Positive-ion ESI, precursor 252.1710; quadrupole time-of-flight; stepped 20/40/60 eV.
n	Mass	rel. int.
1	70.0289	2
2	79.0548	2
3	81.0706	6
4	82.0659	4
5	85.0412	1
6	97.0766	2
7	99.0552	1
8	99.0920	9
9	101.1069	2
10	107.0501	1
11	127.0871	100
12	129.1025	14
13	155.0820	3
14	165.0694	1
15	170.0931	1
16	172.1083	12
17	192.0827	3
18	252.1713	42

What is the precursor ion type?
[M+H-CH3OH]+
What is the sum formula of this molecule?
C14H25N3O3
Functional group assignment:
lactam, methoxy, urea, piperazine
Identify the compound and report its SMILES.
CCN1CCN(C(=O)NC(C)C2(OC)CCC2)CC1=O
